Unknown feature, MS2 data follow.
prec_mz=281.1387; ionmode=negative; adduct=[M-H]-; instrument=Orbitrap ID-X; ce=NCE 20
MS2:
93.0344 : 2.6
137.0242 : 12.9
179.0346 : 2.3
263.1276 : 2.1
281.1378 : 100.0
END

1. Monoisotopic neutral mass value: 282.1467
2. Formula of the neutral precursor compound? C15H22O5
3. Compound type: Sesquiterpenoids
4. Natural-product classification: Terpenoids > Sesquiterpenoids > Bisabolane sesquiterpenoids
5. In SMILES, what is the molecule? C(CCC(C)(C)O)C(C)(O)c1ccc(C(=O)O)cc1O
6. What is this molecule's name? Hydroxysydonic acid
